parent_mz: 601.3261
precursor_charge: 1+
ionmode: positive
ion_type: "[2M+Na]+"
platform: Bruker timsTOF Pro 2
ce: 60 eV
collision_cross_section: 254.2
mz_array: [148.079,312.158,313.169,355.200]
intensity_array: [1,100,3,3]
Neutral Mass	289.1678
Formula	C17H23NO3
Precursor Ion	C34H46N2NaO6+
Smiles	Cc1cc(C)cc(OCC(=O)N2CCC3(CCOC3)C2)c1
